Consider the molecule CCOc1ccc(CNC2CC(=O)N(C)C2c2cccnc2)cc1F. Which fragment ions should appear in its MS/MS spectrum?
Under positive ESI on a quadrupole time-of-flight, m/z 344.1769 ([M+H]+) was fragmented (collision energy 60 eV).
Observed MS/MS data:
77.039 18
80.050 6
92.050 2
94.065 13
105.034 13
125.040 100
